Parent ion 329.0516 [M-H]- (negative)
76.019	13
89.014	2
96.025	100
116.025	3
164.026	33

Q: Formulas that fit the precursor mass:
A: C15H11FN4O2S (+0.6 ppm), C9H11ClN8O4 (-0.9 ppm), C16H15N2O2PS (-0.9 ppm), C12H12ClF5N2O (+9.2 ppm); 97 CHNOPSFCl formulas within 10 ppm
Q: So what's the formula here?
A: C15H11FN4O2S
Q: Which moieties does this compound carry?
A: amide, methoxy, benzene ring, pyridine, aryl fluoride
Q: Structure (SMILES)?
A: n1ccc(C(=O)Nc2nc(-c3cccc(OC)c3)ns2)c(F)c1
Q: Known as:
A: 3-fluoro-N-[3-(3-methoxyphenyl)-1,2,4-thiadiazol-5-yl]pyridine-4-carboxamide
Q: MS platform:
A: Bruker timsTOF Pro 2
Q: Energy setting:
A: 60 eV
Q: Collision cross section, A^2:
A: 177.0
